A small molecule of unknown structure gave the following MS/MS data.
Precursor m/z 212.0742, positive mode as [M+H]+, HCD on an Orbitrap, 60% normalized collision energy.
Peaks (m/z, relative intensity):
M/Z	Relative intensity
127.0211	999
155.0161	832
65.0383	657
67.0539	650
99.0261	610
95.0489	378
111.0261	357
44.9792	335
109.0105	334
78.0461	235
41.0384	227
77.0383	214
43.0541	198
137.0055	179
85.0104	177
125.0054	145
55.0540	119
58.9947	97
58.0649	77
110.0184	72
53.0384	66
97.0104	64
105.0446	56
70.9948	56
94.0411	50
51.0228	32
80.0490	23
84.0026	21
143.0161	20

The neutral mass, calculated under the [M+H]+ assumption, is 212.0742 - 1.0073 = 211.0669 Da.
Got 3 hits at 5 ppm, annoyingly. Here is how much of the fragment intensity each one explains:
C8H7F2N5 -0.1 ppm, 47%
C10H13NO2S +1.1 ppm, 99%
C7H14FNO3S -4.4 ppm, 36%
Peak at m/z 127.0211: consistent with C6H7OS+ from C10H13NO2S, impossible for C8H7F2N5.
Note: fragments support C10H13NO2S best. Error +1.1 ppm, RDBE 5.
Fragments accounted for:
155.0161 C7H7O2S+, loss of C3H7N
127.0211 C6H7OS+, loss of C4H7NO
99.0261 C5H7S+, loss of C5H7NO2
67.0539 C5H7+, loss of C5H7NO2S
65.0383 C5H5+, loss of C5H9NO2S
Product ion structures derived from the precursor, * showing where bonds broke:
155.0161 *Cc1cc(C(=O)O)sc1C*
Conclusion: 5-Isopropyl-5,6-dihydro-4H-thieno[2,3-c]pyrrole-2-carboxylic acid, C10H13NO2S, CC(C)N1Cc2cc(C(=O)O)sc2C1.
